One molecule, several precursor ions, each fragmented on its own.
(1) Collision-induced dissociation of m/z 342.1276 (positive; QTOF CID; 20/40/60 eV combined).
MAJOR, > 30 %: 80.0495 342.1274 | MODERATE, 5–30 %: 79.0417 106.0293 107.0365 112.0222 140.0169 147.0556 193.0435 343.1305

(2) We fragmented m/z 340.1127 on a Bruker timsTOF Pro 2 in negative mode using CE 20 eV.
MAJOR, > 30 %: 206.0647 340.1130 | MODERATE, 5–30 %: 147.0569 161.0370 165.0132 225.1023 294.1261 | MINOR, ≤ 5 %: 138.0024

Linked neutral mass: 341.1203 from 342.1276 as [M+H]+; 341.1200 from 340.1127 as [M-H]-
{"formula": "C18H19N3O2S", "fragments": "from the [M+H]+ precursor, 193.0435 C9H9N2OS+; 147.0556 C8H7N2O+; 106.0293 C6H4NO+; 80.0495 C5H6N+; 79.0417 C5H5N+", "smiles": "c1cnccc1C(=O)N1CSCC1C(=O)Nc1cccc(C)c1C"}
